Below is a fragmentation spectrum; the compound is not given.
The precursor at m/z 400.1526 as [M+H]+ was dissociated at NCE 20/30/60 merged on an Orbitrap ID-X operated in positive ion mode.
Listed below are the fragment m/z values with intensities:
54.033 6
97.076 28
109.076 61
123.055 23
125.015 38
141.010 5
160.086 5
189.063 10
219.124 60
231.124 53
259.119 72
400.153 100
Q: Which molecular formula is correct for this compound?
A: C20H22ClN5O2
Q: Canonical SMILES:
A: Cc1cc(C)n(-c2nc(C)c(C)c(=O)n2CC(=O)NCc2ccccc2Cl)n1
